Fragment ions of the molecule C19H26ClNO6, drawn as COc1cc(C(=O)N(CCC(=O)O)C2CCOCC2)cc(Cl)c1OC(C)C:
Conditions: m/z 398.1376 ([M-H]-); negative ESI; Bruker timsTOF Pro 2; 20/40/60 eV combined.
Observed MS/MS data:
peakList = [(141.982,0.07),(155.998,0.13,"C7H5ClO2-"),(157.006,0.20,"C7H6ClO2-"),(183.993,0.18,"C8H5ClO3-"),(283.060,0.12),(326.116,1.00,"C16H21ClNO4-"),(398.135,0.63,"C19H25ClNO6-")]
CCS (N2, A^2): 205.6
